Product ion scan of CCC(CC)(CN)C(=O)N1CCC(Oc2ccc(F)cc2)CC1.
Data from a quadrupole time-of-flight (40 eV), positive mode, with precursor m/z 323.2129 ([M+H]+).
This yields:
71.0859 (18, C5H11+), 84.0812 (100, C5H10N+), 100.1129 (15, C6H14N+), 125.0404 (5, C7H6FO+), 152.1082 (12), 180.1392 (5), 194.0621 (7, C10H9FNO2+), 196.1140 (39, C11H15FNO+), 306.1866 (21, C18H25FNO2+)
Ion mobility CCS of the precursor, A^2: 182.4
